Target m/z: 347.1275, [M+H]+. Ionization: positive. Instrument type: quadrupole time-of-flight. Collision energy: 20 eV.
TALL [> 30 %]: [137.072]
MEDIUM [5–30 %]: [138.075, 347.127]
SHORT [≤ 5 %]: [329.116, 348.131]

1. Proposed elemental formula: C17H19ClN4O2
2. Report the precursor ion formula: C17H20ClN4O2+
3. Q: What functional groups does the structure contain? amide, lactam, benzene ring, pyrazole, aryl chloride
4. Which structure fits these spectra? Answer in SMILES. c1ccc(Cl)cc1N1CCC(NC(=O)c2cn[nH]c2C(C)C)C1=O
